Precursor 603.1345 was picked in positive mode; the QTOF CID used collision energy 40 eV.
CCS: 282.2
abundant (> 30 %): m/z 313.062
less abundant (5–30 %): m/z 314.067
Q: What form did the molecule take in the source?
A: [2M+Na]+
Q: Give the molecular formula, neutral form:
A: C14H14N2O3S
